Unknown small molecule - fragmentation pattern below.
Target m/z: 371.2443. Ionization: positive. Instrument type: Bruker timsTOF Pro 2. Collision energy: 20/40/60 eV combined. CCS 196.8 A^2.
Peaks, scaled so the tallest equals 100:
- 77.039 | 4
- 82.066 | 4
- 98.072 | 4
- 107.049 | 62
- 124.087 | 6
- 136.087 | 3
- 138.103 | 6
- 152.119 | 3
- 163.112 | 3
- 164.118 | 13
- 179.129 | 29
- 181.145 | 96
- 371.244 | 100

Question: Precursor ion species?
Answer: [M+H]+
Question: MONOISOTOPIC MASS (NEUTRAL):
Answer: 370.2369
Question: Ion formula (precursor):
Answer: C21H31N4O2+
Question: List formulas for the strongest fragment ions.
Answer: 181.145 C9H17N4+, 179.129 C9H15N4+, 164.118 C9H14N3+, 138.103 C7H12N3+, 124.087 C6H10N3+, 107.049 C7H7O+, 98.072 C4H8N3+, 77.039 C6H5+
Question: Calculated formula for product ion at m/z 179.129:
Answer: C9H15N4+
Question: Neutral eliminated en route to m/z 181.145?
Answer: C12H14O2
Question: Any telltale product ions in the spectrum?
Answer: 107.049 = hydroxybenzyl, 77.039 = phenyl
Question: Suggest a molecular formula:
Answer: C21H30N4O2
Question: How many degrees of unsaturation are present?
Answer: 9
Question: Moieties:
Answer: amide, benzene ring, piperidine
Question: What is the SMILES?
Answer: CCc1nc(C2CCN(C(=O)Cc3ccc(OCC(C)C)cc3)CC2)n[nH]1
